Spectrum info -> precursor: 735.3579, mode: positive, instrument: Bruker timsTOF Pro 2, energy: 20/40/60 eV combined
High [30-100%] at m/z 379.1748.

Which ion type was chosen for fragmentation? [2M+Na]+. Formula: C19H24N4O3. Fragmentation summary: 379.1748 C19H24N4NaO3+.
